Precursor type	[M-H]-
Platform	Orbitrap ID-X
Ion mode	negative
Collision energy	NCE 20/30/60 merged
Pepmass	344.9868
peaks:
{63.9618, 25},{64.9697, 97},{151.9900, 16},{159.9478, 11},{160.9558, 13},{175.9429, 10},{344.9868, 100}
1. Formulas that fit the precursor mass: C13H12Cl2N2O3S (-1.4 ppm), C9H10ClF2N2O6P (+2.2 ppm), C7H15ClF3N2O2PS2 (-3.6 ppm), C14H7ClN4O3S (+3.9 ppm), C16H5ClF2N2O3 (-4.6 ppm); 69 CHNOPSFCl formulas within 5 ppm
2. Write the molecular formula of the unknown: C13H12Cl2N2O3S
3. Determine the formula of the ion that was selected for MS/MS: C13H11Cl2N2O3S-
4. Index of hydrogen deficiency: 8
5. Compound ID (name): 3,4-dichloro-2-methoxy-N-(pyridin-3-ylmethyl)benzenesulfonamide
6. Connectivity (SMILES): COc1c(S(=O)(=O)NCc2cccnc2)ccc(Cl)c1Cl
